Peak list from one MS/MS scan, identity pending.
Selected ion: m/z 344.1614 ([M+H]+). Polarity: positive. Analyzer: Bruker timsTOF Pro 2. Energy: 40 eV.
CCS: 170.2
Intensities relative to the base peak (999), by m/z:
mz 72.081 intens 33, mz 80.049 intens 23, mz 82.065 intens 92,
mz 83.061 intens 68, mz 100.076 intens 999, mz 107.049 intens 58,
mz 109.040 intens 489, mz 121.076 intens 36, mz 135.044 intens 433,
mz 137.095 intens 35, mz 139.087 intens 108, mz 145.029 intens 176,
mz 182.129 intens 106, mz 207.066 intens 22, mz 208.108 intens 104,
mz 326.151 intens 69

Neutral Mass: 343.1532
Precursor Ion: C18H22N3O4+
Fragments: 145.029 C9H5O2+; 139.087 C7H11N2O+; 135.044 C8H7O2+; 109.040 C5H5N2O+; 100.076 C5H10NO+
Diagnostic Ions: 100.076 = methylene-morpholinium
Formula: C18H21N3O4
Rdbe: 10
Groups: carboxylic acid, amide, benzene ring, morpholine, pyrazole
Smiles: C1N(C(=O)Cc2ccc(C(=O)O)cc2)CCOC1(C)c1cnn(C)c1
